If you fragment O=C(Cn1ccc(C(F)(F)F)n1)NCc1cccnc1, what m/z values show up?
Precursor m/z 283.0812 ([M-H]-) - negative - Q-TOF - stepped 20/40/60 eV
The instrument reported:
68.997 Th / 5.6 CF3-; 82.010 Th / 9.0; 89.014 Th / 8.0 C5HN2-; 105.046 Th / 18.4 C6H5N2-; 109.021 Th / 6.1 C5H2FN2-; 129.027 Th / 100.0 C5H3F2N2-; 133.040 Th / 14.0 C7H5N2O-; 135.018 Th / 75.6 C4H2F3N2-; 149.033 Th / 18.5 C5H4F3N2-; 283.082 Th / 59.9 C12H10F3N4O-
CCS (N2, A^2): 161.6
